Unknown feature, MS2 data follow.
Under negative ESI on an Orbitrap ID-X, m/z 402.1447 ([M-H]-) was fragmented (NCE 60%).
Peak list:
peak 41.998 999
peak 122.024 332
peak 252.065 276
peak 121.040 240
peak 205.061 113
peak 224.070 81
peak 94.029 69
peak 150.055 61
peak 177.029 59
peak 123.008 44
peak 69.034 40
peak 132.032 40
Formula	C23H21N3O4
Groups	amide; benzene ring; pyridine
Smiles	O=C(NC(Cc1ccccc1)C(=O)Nc1ccc2c(c1)OCCO2)c1cccnc1
